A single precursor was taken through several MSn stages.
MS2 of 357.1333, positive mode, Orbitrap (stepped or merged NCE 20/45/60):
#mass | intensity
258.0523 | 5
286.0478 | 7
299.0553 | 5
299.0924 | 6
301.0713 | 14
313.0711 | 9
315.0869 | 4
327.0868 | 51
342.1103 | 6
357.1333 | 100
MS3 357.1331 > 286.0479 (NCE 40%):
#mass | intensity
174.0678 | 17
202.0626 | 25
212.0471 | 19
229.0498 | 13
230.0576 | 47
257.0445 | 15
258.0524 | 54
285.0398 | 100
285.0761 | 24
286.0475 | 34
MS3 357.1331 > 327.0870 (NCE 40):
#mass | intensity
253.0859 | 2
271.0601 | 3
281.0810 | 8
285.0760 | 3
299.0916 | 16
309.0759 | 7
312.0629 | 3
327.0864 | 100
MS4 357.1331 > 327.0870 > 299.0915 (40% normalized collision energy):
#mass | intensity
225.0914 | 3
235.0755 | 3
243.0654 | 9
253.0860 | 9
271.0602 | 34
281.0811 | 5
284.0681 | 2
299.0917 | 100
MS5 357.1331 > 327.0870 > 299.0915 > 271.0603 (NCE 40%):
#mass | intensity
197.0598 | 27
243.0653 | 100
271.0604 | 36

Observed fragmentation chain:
C20H21O6+ -(C5H11)-> C15H10O6+
C20H21O6+ -(C2H6)-> C18H15O6+ -(CO)-> C17H15O5+ -(C2H4)-> C15H11O5+
1. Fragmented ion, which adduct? [M+H]+
2. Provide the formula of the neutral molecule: C20H20O6
3. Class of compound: Phenalenes / Phenalenones
4. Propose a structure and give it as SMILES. C1(OC)=C(O)c2c(O)c3c(c4c(C)cc(O)c(c24)C1=O)OC(C)C3(C)C
5. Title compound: (+/-)-Deoxyherqueinone
